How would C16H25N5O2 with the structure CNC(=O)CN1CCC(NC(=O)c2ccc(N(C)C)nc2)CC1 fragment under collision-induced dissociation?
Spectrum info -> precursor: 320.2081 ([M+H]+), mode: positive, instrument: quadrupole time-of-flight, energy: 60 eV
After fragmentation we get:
30-100%: 94.065 [C6H8N+] 149.071 [C8H9N2O+] | 5-30%: 78.034 [C5H4N+] 79.042 [C5H5N+] 80.049 [C5H6N+] 92.049 [C6H6N+] 93.058 [C6H7N+] 104.049 [C7H6N+] 106.053 [C6H6N2+] 121.077 [C7H9N2+] | 0-5%: 65.038 [C5H5+] 67.054 [C5H7+] 77.039 [C6H5+] 96.081 [C6H10N+] 105.045 [C6H5N2+]
Collision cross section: 184.2
